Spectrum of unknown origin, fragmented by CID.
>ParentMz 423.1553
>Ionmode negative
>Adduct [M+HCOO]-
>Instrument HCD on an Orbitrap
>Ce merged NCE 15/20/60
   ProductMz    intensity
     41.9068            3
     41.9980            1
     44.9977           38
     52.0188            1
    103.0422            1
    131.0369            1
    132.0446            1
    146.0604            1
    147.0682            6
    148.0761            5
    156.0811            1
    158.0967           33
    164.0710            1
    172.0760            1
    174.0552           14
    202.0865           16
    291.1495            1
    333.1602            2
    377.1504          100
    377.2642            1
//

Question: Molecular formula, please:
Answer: C22H22N2O4
Question: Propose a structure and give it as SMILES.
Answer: CC(=O)Nc1ccc(CC(=O)N2CCCC3(C2)OC(=O)c2ccccc23)cc1
